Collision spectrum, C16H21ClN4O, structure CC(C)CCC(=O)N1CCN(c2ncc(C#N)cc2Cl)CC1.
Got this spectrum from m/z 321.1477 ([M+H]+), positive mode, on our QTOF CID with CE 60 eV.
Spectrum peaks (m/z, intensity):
large (above 30% of base peak) | 153.0219 [C7H6ClN2+], 154.0179 [C6H5ClN3+], 180.0331 [C8H7ClN3+]
medium (5-30%) | 79.0551 [C6H7+], 81.0705 [C6H9+], 136.9904 [C6H2ClN2+], 144.0560 [C8H6N3+]
Collision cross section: 182.8
